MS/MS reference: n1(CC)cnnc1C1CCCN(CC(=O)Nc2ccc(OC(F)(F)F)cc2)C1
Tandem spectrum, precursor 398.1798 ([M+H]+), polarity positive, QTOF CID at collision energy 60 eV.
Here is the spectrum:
96.056 (26.1) 96.081 (21.0)[C6H10N+] 120.057 (2.3) 122.072 (22.9) 124.088 (100.0) 136.088 (2.6) 150.104 (67.0) 152.119 (3.7) 164.109 (6.0) 190.049 (26.5)[C8H7F3NO+] 193.146 (10.9)
CCS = 196.8
